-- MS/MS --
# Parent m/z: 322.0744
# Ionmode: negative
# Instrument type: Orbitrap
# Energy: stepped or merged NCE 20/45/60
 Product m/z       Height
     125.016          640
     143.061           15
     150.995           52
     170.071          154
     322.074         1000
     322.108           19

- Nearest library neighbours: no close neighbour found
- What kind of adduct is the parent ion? [M-H]-
- State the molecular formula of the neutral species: C18H14ClN3O
- Elemental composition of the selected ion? C18H13ClN3O-
- Can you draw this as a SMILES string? O=C(Cc1ccc(Cl)cc1)Nc1cnc(-c2ccccc2)nc1
